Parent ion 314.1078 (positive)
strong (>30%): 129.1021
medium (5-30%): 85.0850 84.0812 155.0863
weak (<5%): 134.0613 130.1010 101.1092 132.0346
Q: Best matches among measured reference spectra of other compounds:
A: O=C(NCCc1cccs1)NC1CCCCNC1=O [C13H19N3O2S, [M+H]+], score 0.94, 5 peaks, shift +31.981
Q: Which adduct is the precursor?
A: [M+H]+
Q: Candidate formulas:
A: C13H20N3O2PS (-2.7 ppm), C14H17ClFN3O2 (+3.8 ppm), C12H13F2N5O3 (+6.0 ppm); 46 CHNOPSFCl formulas within 10 ppm
Q: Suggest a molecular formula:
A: C14H17ClFN3O2
Q: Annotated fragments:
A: 129.1021 C6H13N2O+, 101.1092 C5H13N2+, 84.0812 C5H10N+
Q: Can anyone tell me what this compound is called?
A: 3-[(3-chloro-4-fluorophenyl)methyl]-1-(2-oxoazepan-3-yl)urea
Q: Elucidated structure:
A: O=C(NCc1ccc(F)c(Cl)c1)NC1CCCCNC1=O
Q: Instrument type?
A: Bruker timsTOF Pro 2
Q: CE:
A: 20 eV
Q: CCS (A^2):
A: 169.6
